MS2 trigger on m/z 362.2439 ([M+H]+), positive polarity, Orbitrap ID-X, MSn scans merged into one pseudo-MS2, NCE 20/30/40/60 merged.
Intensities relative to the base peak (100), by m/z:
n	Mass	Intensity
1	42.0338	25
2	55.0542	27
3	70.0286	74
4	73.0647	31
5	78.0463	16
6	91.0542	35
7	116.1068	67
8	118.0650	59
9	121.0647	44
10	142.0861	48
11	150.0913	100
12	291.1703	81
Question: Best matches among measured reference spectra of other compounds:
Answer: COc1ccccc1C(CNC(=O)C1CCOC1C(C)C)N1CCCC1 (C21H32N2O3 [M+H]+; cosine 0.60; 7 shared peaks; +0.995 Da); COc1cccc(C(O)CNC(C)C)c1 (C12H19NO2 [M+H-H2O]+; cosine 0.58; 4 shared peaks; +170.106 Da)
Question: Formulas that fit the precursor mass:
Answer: C20H31N3O3 (+0.2 ppm), C17H32FN3O4 (-2.9 ppm), C15H31F4N3O2 (+3.8 ppm), C18H36NO4P (-4.4 ppm), C13H28FN9O2 (+4.5 ppm); 11 CHNOPSFCl formulas within 5 ppm
Question: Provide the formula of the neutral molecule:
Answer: C20H31N3O3
Question: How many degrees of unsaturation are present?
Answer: 7
Question: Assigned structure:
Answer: COc1ccc(C(CNC(=O)N2CCOC(C)(C)C2)N2CCCC2)cc1
